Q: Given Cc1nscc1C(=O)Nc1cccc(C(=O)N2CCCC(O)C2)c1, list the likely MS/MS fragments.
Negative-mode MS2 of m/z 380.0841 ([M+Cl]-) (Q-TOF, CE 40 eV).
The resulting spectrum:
{"moz": [98.0078,146.0241,175.0505,199.0488,201.1002,215.0828,217.0988,219.1126,227.0848,245.0894,245.0947,344.1086],
 "int": [18,13,16,3,4,5,4,6,18,3,10,100],
 "ann": ["C4H4NS-","C8H4NO2-","C9H7N2O2-","","","C12H11N2O2-","C12H13N2O2-","C12H15N2O2-","","","","C17H18N3O3S-"]}
Collision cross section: 259.6
